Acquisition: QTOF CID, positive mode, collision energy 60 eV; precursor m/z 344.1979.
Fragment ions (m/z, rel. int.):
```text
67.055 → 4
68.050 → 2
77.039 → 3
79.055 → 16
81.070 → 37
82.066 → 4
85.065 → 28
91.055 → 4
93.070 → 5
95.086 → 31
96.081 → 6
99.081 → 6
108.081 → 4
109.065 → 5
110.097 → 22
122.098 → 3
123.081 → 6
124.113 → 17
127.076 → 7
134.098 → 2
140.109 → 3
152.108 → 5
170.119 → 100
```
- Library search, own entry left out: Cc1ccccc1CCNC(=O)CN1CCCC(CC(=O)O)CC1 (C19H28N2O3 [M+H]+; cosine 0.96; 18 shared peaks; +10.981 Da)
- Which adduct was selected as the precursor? [M+H]+
- Formula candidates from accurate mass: C19H25N3O3 (+3.0 ppm), C17H22FN7 (-4.2 ppm), C12H22FN9O2 (+7.5 ppm); 39 CHNOPSFCl formulas within 10 ppm
- Formula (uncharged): C19H25N3O3
- Precursor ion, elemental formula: C19H26N3O3+
- Annotate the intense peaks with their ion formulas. 170.119 C9H16NO2+; 95.086 C7H11+; 81.070 C6H9+
- Assigned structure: CCc1ccc(-c2noc(CN3CCCC(CC(=O)O)CC3)n2)cc1
